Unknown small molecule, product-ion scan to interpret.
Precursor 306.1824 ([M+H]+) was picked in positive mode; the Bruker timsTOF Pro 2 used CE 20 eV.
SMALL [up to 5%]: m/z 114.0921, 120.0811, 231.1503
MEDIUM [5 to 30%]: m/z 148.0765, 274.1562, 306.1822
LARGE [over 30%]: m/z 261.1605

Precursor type [M+H]+; M(neutral) = 306.1824 - 1.0073 = 305.1751 Da.
Candidates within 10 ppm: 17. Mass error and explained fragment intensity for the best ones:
C16H23N3O3 +3.9 ppm, 100%
C10H24N7O2P +7.3 ppm, 18%
C21H23NO -9.3 ppm, 18%
Evidence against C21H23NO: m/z 261.1605 is matched only by C15H21N2O2+ from C16H23N3O3.
Consensus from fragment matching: C16H23N3O3 (+3.9 ppm error, RDBE 7).
Fragment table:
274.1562 C15H20N3O2+, loss of methanol (CH4O)
261.1605 C15H21N2O2+, loss of formamide (or NH3 + CO) (CH3NO)
148.0765 C9H10NO+, loss of C7H14N2O2
Matched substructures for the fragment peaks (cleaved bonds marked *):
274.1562 *CC1(C(N)=O)CCCN1Cc1ccc(C(=O)NC)cc1
261.1605 *C1(COC)CCCN1Cc1ccc(C(=O)NC)cc1
148.0765 *Cc1ccc(C(=O)NC)cc1
Record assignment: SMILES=CNC(=O)c1ccc(CN2CCCC2(COC)C(N)=O)cc1; formula=C16H23N3O3
